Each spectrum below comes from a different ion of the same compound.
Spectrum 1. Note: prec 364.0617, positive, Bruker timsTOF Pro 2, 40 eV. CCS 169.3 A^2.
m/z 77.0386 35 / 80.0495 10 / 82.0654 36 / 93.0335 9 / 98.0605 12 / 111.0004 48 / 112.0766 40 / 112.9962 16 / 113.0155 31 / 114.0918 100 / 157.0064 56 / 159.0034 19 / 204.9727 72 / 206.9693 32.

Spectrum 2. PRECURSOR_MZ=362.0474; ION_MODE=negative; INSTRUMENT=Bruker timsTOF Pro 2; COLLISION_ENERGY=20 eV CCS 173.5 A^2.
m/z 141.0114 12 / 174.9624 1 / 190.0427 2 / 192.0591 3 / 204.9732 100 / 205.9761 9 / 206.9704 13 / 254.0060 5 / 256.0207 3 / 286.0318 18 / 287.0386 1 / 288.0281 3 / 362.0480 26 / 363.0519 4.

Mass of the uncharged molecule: 363.0544 from 364.0617 as [M+H]+; 363.0547 from 362.0474 as [M-H]-.
So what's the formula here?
C14H18ClNO6S
Give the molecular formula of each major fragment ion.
from the [M-H]- precursor, 286.0318 C12H13ClNO3S-; 254.0060 C11H9ClNO2S-; 204.9732 C7H6ClO3S-; 141.0114 C7H6ClO-
Output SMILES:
COCC1(C(=O)O)CCCN1S(=O)(=O)c1ccc(Cl)cc1OC
Can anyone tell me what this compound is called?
1-(4-chloro-2-methoxybenzenesulfonyl)-2-(methoxymethyl)pyrrolidine-2-carboxylic acid
